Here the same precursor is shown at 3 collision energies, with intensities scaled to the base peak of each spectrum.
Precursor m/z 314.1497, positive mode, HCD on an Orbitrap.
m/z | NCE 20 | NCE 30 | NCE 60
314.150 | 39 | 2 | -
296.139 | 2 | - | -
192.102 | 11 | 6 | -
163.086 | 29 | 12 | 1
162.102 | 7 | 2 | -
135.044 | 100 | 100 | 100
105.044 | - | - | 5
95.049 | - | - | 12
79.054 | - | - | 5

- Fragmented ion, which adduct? [M+H]+
- Predicted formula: C17H19N3O3
- Elucidated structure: COc1ccccc1C(=O)NCCCNC(=O)c1ccccn1
